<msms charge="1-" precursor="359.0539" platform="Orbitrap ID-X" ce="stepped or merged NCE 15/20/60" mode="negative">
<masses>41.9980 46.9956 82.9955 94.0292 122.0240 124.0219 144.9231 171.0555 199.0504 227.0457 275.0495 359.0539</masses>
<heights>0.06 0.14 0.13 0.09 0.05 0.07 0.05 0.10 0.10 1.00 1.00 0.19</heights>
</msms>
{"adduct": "[M-H]-", "precursor_ion": "C17H15N2O3S2-", "formula": "C17H16N2O3S2", "smiles": "CSc1ncccc1C(=O)NCC(O)(c1ccoc1)c1cccs1"}
